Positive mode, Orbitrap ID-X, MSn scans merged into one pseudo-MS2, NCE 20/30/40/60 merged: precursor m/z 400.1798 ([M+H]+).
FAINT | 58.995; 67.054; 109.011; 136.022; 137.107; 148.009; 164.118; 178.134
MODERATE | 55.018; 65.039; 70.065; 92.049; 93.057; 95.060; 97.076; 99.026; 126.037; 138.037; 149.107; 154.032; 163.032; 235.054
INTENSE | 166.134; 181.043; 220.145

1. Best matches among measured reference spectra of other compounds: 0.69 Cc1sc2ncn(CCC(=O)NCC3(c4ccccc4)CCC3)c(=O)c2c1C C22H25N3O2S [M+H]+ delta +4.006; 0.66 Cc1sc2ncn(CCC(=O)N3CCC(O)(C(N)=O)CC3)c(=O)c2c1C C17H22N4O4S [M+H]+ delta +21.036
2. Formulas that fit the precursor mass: C20H25N5O2S (-0.9 ppm), C20H31ClNO3P (-1.2 ppm), C16H28ClF2N3O4 (-2.8 ppm), C19H30Cl2F3N (+4.5 ppm); 42 CHNOPSFCl formulas within 5 ppm
3. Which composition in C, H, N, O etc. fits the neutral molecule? C20H25N5O2S
4. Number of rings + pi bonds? 11
5. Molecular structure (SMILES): Cc1cc(C2CCCN(C(=O)CCn3cnc4sc(C)c(C)c4c3=O)C2)n[nH]1
6. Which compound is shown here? 5,6-dimethyl-3-{3-[3-(3-methyl-1H-pyrazol-5-yl)piperidin-1-yl]-3-oxopropyl}-3H,4H-thieno[2,3-d]pyrimidin-4-one
